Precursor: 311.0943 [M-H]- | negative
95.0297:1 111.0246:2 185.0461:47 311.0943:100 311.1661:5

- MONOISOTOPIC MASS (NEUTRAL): 312.1023
- Molecular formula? C16H13FN4O2
- Structure, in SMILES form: COc1ccc(F)cc1C(=O)Nc1cccc(-c2ncn[nH]2)c1
- Which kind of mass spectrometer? Orbitrap ID-X
- CE: NCE 20
